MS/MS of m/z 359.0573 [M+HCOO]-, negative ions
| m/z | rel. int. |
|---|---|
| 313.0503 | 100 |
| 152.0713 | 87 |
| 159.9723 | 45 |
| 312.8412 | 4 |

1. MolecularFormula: C14H16Cl2N2O2
2. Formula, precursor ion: C15H17Cl2N2O4-
3. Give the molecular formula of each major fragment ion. 313.0503 C14H15Cl2N2O2-, 159.9723 C6H4Cl2N-, 152.0713 C8H10NO2-
4. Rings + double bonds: 7
5. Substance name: Lu AF21934
6. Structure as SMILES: NC(=O)C1CCCCC1C(=O)Nc1ccc(Cl)c(Cl)c1
7. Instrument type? Orbitrap ID-X
8. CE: NCE 15
